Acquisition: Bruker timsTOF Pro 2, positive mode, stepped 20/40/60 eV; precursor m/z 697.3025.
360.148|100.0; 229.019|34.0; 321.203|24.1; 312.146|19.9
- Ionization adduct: [2M+Na]+
- MONOISOTOPIC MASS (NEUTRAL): 337.1572
- What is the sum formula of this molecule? C15H23N5O2S
- RDBE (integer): 7
- Tentative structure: n1[nH]c(CNC(=O)N(CC(C)(C)O)C(C)C)nc1-c1cccs1
